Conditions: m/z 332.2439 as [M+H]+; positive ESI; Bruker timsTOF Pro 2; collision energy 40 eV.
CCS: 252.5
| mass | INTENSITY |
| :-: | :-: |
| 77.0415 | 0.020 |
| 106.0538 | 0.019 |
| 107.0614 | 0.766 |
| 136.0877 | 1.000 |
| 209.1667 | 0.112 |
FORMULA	C18H29N5O
SMILES	CN(Cc1cnn2c1CNCC2)C1CCN(C2CCCCC2)C1=O
